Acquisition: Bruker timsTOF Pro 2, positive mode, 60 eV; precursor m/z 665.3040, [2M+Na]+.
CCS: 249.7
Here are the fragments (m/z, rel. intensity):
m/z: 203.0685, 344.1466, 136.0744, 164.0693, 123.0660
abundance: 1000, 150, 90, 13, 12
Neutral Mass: 321.1576
Formula: C17H23NO5
Fragments: 344.1466 C17H23NNaO5+; 136.0744 C6H11NNaO+
Rdbe: 7
Smiles: Cc1ccc(OCC(=O)N(CC(=O)O)C2CCOCC2)c(C)c1
Name: 2-[2-(2,4-dimethylphenoxy)-N-(oxan-4-yl)acetamido]acetic acid
